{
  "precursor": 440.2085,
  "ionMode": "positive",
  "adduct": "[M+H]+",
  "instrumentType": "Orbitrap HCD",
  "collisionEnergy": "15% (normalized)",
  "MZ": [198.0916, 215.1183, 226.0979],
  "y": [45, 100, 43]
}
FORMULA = C26H25N5O2
PRECURSOR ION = C26H26N5O2+
SMILES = O=C(Nc1cc(C2CC2)nn1-c1ccccc1)NC(Cn1ccccc1=O)c1ccccc1
